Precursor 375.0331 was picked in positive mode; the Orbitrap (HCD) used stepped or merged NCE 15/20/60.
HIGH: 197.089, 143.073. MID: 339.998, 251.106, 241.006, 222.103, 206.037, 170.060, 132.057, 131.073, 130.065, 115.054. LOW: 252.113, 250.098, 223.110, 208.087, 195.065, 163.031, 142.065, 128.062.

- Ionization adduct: [M+NH4]+
- Neutral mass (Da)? 357.0005
- Formulas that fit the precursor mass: C8H12ClF4N3O2S2 (-0.8 ppm), C10H12FNO8S2 (+1.2 ppm), C12H14Cl2FNO4S (-3.3 ppm), C9H7F4N5O2S2 (+4.3 ppm); 68 CHNOPSFCl formulas within 5 ppm
- Anyone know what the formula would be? C12H14Cl2FNO4S
- Class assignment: Benzenoids > Benzene and substituted derivatives > Benzenesulfonyl compounds
- Which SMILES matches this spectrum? CS(=O)(=O)c1ccc(C(O)C(CF)NC(=O)C(Cl)Cl)cc1
- Which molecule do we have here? Florfenicol
